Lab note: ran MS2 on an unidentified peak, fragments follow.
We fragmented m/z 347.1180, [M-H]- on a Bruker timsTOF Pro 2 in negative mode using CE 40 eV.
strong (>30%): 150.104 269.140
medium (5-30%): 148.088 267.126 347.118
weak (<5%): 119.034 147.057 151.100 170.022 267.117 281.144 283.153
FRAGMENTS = 269.140 C15H17N4O-, 267.126 C15H15N4O-, 150.104 C8H12N3-, 148.088 C8H10N3-
FORMULA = C16H20N4O3S
RDBE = 9
GROUPS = amide; aniline nitrogen; sulfonamide; benzene ring; piperidine; imidazole
SMILES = CS(=O)(=O)Nc1ccc(C(=O)N2CCCC(c3ncc[nH]3)C2)cc1
NAME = N-{4-[3-(1H-imidazol-2-yl)piperidine-1-carbonyl]phenyl}methanesulfonamide
